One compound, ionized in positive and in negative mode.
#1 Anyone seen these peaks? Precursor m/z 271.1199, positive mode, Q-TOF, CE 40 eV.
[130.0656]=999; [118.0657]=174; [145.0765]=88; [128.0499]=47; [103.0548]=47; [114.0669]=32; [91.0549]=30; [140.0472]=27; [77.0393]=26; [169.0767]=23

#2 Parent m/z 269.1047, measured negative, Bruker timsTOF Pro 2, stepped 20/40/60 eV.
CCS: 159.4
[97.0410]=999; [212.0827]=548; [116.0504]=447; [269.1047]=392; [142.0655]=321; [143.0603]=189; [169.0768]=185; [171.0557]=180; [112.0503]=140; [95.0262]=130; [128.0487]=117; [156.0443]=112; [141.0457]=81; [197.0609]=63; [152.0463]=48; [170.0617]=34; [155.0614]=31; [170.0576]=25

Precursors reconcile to 270.1126 from 271.1199 as [M+H]+; 270.1120 from 269.1047 as [M-H]-.
formula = C14H14N4O2
fragments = from the [M+H]+ precursor, 130.0656 C9H8N+, 128.0499 C9H6N+, 118.0657 C8H8N+, 114.0669 C4H8N3O+
smiles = CNC(=O)Cc1noc(Cc2c[nH]c3ccccc23)n1
name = 2-{5-[(1H-indol-3-yl)methyl]-1,2,4-oxadiazol-3-yl}-N-methylacetamide
